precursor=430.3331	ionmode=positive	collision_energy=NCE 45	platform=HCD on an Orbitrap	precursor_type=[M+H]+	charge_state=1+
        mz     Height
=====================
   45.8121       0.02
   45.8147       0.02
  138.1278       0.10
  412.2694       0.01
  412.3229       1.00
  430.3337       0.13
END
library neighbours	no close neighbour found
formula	C27H43NO3
class	Steroids and steroid derivatives / Steroidal alkaloids
smiles	CC1CCC2N(C1)CC1C3CC4C(CC(=O)C5CC(O)CCC54C)C3CCC1C2(C)O
